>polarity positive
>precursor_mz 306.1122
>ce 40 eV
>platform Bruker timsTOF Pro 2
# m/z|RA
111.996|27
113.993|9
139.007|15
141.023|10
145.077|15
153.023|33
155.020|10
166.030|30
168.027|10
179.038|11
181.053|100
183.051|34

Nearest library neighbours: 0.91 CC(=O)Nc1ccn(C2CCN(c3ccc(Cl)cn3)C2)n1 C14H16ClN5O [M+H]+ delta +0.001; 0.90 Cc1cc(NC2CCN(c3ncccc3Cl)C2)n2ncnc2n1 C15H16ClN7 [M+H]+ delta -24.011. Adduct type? [M+H]+. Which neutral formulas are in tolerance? C14H16ClN5O (+1.9 ppm), C13H21Cl2N3O (-4.1 ppm), C9H22ClFN3O3P (-7.2 ppm); 49 CHNOPSFCl formulas within 10 ppm. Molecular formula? C14H16ClN5O. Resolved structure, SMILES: c1(N2CCC(n3ccc(NC(C)=O)n3)C2)ncccc1Cl. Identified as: N-{1-[1-(3-chloropyridin-2-yl)pyrrolidin-3-yl]-1H-pyrazol-3-yl}acetamide.
